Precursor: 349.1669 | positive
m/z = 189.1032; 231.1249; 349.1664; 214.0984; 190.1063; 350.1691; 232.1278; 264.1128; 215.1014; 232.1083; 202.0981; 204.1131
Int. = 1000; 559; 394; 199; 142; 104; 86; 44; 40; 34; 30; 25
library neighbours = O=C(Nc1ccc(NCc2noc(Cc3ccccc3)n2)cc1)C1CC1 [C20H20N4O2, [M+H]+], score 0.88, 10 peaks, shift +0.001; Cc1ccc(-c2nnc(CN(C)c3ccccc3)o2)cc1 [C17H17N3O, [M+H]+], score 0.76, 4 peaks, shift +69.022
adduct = [M+H]+
candidate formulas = C15H23F3N4S (+0.2 ppm), C20H20N4O2 (+2.9 ppm), C14H27F3O4S (+4.0 ppm), C10H26F2N6OS2 (+5.4 ppm); 60 CHNOPSFCl formulas within 10 ppm
formula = C20H20N4O2
smiles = O=C1CCCN1c1ccc(NCc2noc(Cc3ccccc3)n2)cc1
name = 1-(4-{[(5-benzyl-1,2,4-oxadiazol-3-yl)methyl]amino}phenyl)pyrrolidin-2-one
instrument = Bruker timsTOF Pro 2
collision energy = 20 eV
ccs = 190.5
